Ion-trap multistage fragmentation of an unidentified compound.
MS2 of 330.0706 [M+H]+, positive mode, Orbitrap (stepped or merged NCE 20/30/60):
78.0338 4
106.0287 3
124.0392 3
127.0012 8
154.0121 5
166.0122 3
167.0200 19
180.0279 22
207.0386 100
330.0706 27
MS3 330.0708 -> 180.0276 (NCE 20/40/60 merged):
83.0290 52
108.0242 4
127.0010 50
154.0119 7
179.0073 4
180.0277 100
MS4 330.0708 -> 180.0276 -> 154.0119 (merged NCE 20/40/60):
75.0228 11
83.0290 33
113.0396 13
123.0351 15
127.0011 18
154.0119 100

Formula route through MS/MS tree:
C16H13FN3O2S+ -(C7H6N2O2)-> C9H7FNS+ -(C2H2)-> C7H5FNS+
formula	C16H12FN3O2S
smiles	O=C(OC1CN(c2nc3ccc(F)cc3s2)C1)c1cccnc1
